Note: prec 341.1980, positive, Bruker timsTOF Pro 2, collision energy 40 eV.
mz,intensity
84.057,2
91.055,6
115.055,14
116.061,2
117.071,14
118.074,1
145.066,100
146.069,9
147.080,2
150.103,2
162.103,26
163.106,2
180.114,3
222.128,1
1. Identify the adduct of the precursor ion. [M+H]+
2. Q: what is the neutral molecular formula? C19H24N4O2
3. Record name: 3-cyclopropyl-N-{[(1R,2R,4S)-2-hydroxy-4-(4-methyl-4H-1,2,4-triazol-3-yl)cyclopentyl]methyl}benzamide
4. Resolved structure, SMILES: Cn1cnnc1C1CC(O)C(CNC(=O)c2cccc(C3CC3)c2)C1
